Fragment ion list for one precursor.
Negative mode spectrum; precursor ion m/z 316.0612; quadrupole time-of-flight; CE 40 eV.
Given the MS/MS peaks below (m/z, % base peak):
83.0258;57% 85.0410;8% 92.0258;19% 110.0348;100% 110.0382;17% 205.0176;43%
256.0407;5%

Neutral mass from [M-H]-: 316.0612 + 1.0073 = 317.0685 Da.
Entry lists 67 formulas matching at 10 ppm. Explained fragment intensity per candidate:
C9H9F2N7O4 +0.2 ppm, 100%
C11H15N3O6S +1.0 ppm, 100%
C14H12ClN5O2 +1.7 ppm, 100%
C14H12ClN5O2 and C9H9F2N7O4 explain the fragments about equally well. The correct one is C14H12ClN5O2 (+1.7 ppm, RDBE 11).
Fragments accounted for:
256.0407 C12H7ClN5-, loss of C2H4O2
205.0176 C10H6ClN2O-, loss of C4H5N3O
110.0348 C4H4N3O-, loss of C10H7ClN2O
92.0258 C4H2N3-, loss of C10H9ClN2O2
85.0410 C3H5N2O-, loss of C11H6ClN3O
83.0258 C3H3N2O-, loss of C11H8ClN3O
Substructure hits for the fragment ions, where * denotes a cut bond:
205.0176 *C(c1ccc(Cl)cc1)c1noc(C)n1
110.0348 *NC(=O)c1cc[nH]n1
85.0410 *c1noc(C)n1
83.0258 *c1noc(C)n1
Candidate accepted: Cc1nc(C(NC(=O)c2cc[nH]n2)c2ccc(Cl)cc2)no1, C14H12ClN5O2.
